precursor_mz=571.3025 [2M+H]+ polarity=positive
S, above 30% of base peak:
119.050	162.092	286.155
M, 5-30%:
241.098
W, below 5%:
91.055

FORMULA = C16H19N3O2
PRECURSOR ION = C32H39N6O4+
FRAGMENTS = 286.155 C16H20N3O2+, 241.098 C14H13N2O2+, 162.092 C10H12NO+, 119.050 C8H7O+, 91.055 C7H7+
SMILES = Cc1ncn(Cc2cccc(C(=O)N(C)C)c2)c(=O)c1C
NAME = 3-[(4,5-dimethyl-6-oxo-1,6-dihydropyrimidin-1-yl)methyl]-N,N-dimethylbenzamide
INSTRUMENT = Bruker timsTOF Pro 2
COLLISION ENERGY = stepped 20/40/60 eV
CCS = 232.4
